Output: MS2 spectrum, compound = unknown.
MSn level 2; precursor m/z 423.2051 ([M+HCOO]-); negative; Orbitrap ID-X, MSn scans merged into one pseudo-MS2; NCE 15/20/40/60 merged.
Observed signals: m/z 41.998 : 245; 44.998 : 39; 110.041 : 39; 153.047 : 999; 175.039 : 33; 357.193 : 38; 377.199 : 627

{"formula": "C19H27FN4O3", "smiles": "NC(=O)c1ccc(F)c(NC(=O)NCC2(N3CCOCC3)CCCCC2)c1"}
